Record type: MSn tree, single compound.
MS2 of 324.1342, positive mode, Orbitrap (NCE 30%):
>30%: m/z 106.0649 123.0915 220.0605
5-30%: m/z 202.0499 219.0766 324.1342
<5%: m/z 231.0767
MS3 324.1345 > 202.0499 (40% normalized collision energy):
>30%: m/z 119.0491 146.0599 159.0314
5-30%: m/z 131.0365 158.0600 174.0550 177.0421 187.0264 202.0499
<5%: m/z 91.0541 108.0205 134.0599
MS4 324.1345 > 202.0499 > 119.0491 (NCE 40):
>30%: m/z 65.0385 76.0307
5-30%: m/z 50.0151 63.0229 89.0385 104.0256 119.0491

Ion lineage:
C18H18N3O3+ -(C7H10N2)-> C11H8NO3+
- Adduct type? [M+H]+
- Identify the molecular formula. C18H17N3O3
- Inferred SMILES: COc1ccc2c(=O)c(C(=O)NCCc3ccccn3)c[nH]c2c1
